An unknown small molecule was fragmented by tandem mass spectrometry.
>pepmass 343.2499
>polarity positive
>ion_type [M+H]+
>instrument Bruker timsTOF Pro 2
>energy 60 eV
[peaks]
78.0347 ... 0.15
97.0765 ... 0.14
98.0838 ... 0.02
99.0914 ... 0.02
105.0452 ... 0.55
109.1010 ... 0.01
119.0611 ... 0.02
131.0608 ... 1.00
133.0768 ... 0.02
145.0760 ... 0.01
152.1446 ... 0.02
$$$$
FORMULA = C20H30N4O
NAME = 1-{[4-({imidazo[1,2-a]pyridin-2-yl}methyl)piperazin-1-yl]methyl}-4-methylcyclohexan-1-ol
SMILES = C(N1CCN(Cc2cn3ccccc3n2)CC1)C1(O)CCC(C)CC1
